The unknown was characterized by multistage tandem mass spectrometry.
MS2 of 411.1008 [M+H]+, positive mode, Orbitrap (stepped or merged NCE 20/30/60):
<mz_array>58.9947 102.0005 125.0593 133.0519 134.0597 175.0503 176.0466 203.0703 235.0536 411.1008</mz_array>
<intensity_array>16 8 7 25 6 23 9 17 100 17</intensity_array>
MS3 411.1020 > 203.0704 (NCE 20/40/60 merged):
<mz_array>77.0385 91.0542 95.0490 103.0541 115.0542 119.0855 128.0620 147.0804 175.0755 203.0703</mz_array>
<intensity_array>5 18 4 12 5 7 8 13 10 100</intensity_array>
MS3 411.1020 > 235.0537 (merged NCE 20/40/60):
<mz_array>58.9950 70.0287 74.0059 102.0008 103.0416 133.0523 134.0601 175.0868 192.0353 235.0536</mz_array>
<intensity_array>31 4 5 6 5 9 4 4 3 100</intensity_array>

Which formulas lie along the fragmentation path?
C21H19N2O5S+ -(C9H8N2O2S)-> C12H11O3+
C21H19N2O5S+ -(C10H8O3)-> C11H11N2O2S+
Formula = C21H18N2O5S
Smiles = COc1cccc(-c2nnc(SCCOc3ccc4c(C)cc(=O)oc4c3)o2)c1
Name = 7-(2-{[5-(3-methoxyphenyl)-1,3,4-oxadiazol-2-yl]sulfanyl}ethoxy)-4-methyl-2H-chromen-2-one
